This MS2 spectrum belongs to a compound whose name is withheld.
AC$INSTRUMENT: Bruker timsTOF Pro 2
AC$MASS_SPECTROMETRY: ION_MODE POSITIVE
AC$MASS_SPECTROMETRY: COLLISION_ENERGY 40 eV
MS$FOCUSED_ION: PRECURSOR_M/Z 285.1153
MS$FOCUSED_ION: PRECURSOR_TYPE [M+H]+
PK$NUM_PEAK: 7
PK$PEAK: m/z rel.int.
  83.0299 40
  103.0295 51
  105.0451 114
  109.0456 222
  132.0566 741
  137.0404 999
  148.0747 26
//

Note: [M+H]+ assumed; M = 285.1153 - 1.0073 = 284.1080 Da.
Mass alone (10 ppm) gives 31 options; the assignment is C15H13FN4O, error +2.4 ppm, RDBE 11.
Candidate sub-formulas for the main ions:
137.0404 C8H6FO+, loss of C7H8N4
109.0456 C7H6F+, loss of C8H8N4O; fluorobenzyl
103.0295 C6H3N2+, loss of C9H11FN2O
Fragment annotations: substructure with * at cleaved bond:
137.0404 *C(=O)c1cccc(C)c1F
109.0456 *c1cccc(C)c1F
These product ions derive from Cc1cccc(C(=O)NCc2nc3cccnc3[nH]2)c1F, molecular formula C15H13FN4O.
